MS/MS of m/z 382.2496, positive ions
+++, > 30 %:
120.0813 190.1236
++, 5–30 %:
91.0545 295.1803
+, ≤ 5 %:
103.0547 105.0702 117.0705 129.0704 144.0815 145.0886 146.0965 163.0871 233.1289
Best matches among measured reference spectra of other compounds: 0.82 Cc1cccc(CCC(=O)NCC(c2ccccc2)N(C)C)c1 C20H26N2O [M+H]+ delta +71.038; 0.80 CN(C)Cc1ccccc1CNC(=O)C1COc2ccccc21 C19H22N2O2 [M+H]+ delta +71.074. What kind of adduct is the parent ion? [M+H]+. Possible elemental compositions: C23H31N3O2 (+1.8 ppm), C18H37FNO4P (-5.5 ppm), C19H27N9 (+8.9 ppm); 33 CHNOPSFCl formulas within 10 ppm. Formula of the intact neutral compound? C23H31N3O2. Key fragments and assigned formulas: 295.1803 C19H23N2O+; 233.1289 C13H17N2O2+; 190.1236 C12H16NO+; 163.0871 C9H11N2O+; 120.0813 C8H10N+; 105.0702 C8H9+; 91.0545 C7H7+. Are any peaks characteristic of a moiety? 91.0545 = benzyl/tropylium. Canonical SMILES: CC(CCc1ccccc1)NC(=O)NC(CN1CCOCC1)c1ccccc1. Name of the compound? 1-[2-(morpholin-4-yl)-1-phenylethyl]-3-(4-phenylbutan-2-yl)urea. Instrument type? Bruker timsTOF Pro 2. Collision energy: 40 eV. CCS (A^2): 193.3.
